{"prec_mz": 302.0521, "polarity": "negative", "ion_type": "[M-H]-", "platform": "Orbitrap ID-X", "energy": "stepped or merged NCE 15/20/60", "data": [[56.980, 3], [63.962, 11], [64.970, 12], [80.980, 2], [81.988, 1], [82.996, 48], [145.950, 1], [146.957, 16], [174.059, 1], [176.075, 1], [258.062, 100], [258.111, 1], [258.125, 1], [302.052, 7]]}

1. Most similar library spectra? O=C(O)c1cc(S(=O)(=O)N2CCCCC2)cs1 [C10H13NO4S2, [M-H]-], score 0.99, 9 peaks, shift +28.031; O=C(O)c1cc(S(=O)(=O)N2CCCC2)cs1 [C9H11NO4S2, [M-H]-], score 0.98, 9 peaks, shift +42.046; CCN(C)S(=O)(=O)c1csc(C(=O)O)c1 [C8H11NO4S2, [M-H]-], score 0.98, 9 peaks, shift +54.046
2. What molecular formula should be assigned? C12H17NO4S2
3. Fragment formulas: 258.062 C11H16NO2S2-, 146.957 C4H3O2S2-, 82.996 C4H3S-, 64.970 HO2S-, 63.962 O2S-
4. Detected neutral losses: CO2 (carbon dioxide) to 258.062
5. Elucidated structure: CC1CCCN(S(=O)(=O)c2csc(C(=O)O)c2)CC1
